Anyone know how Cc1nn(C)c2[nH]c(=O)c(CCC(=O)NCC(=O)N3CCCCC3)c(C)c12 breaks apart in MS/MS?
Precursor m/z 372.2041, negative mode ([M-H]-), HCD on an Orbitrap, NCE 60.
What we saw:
ions:
  41.9981: 18
  98.0242: 60
  174.0667: 27
  176.0823: 36
  188.0822: 86
  200.0459: 23
  202.0979: 100
  215.0694: 86
  216.1136: 21
  228.0772: 34
  230.0928: 28
  243.1243: 16
